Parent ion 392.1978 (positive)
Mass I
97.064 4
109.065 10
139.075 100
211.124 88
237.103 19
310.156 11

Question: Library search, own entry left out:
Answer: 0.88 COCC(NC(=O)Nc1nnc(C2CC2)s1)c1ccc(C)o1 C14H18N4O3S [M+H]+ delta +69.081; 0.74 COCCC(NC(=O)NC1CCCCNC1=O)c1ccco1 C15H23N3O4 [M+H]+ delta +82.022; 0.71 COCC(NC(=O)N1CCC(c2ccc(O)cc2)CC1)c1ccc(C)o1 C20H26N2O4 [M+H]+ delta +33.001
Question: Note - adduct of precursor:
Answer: [M+H]+
Question: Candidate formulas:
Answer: C20H26FN3O4 (-0.5 ppm), C13H23F2N9O3 (+3.4 ppm), C17H27F2N3O5 (-3.5 ppm), C16H33F3NO2PS (-4.2 ppm), C18H31FNO5P (-4.8 ppm); 40 CHNOPSFCl formulas within 5 ppm
Question: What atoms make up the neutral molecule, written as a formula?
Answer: C20H26FN3O4
Question: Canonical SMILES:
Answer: COCC(NC(=O)N1CCN(c2ccc(F)c(OC)c2)CC1)c1ccc(C)o1
Question: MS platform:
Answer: Orbitrap ID-X
Question: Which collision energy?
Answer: NCE 20
